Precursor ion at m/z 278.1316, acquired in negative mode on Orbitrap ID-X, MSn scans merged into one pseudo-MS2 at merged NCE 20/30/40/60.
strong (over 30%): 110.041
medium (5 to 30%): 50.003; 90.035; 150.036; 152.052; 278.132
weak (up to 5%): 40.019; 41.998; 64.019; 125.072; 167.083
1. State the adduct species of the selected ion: [M-H]-
2. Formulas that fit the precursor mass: C15H22NO2P (+0.2 ppm), C16H22ClNO (-0.4 ppm), C14H18FN3O2 (+2.0 ppm); 7 CHNOPSFCl formulas within 5 ppm
3. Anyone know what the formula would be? C14H18FN3O2
4. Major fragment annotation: 152.052 C8H7FNO-; 110.041 C6H5FN-; 90.035 C6H4N-
5. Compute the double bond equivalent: 7
6. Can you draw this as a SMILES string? CCC1C(=O)NCCN1CC(=O)Nc1cccc(F)c1
7. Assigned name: 2-(2-ethyl-3-oxopiperazin-1-yl)-N-(3-fluorophenyl)acetamide
